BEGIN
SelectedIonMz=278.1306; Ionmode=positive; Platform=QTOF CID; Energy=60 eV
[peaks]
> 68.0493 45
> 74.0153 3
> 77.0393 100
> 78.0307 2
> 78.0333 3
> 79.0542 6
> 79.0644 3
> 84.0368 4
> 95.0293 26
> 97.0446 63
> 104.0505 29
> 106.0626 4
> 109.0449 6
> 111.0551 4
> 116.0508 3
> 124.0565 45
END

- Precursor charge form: [M+H]+
- What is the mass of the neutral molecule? 277.1227
- Formula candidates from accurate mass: C14H16FN3O2 (+2.4 ppm), C9H17ClFN7 (+5.5 ppm), C14H19N3OS (-5.6 ppm), C9H16F5N3O (+7.1 ppm); 18 CHNOPSFCl formulas within 10 ppm
- What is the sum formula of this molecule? C14H16FN3O2
- Major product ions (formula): 124.0565 C7H7FN+; 97.0446 C6H6F+; 68.0493 C4H6N+
- Groups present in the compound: amide, nitrile, benzene ring, aryl fluoride
- SMILES: Cc1cccc(NC(=O)C(=O)N(C)C(C)CC#N)c1F
